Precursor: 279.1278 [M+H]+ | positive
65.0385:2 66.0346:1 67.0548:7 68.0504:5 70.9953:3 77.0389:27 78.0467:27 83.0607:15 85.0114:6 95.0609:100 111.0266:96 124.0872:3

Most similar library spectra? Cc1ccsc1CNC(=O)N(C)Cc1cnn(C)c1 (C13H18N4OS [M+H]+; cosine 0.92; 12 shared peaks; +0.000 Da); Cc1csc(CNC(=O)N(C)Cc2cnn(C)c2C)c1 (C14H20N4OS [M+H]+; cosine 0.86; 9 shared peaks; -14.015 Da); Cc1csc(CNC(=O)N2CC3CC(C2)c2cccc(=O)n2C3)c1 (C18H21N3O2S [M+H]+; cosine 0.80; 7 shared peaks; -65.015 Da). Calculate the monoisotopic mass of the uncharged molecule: 278.1201. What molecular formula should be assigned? C13H18N4OS. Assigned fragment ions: 111.0266 C6H7S+; 95.0609 C5H7N2+; 83.0607 C4H7N2+. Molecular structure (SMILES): Cn1cc(CN(C)C(=O)NCc2ccc(C)s2)cn1. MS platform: Bruker timsTOF Pro 2. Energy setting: 60 eV. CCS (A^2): 238.1.
